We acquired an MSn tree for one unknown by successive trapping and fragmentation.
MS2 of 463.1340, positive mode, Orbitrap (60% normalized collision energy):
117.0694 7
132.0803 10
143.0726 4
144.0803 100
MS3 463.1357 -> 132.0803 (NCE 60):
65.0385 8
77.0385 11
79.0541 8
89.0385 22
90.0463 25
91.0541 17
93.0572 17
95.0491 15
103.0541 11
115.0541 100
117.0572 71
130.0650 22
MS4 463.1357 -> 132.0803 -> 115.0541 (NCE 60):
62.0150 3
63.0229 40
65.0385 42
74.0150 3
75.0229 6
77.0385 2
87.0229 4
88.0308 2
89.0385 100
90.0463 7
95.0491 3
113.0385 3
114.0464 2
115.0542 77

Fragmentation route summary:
C22H27N2O5S2+ -(C13H17NO5S2)-> C9H10N+ -(H3N)-> C9H7+
1. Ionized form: [M+H]+
2. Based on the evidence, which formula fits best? C22H26N2O5S2
3. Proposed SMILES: COc1ccc(S(=O)(=O)C2CS(=O)(=O)CC2NCCc2c[nH]c3ccccc23)cc1C
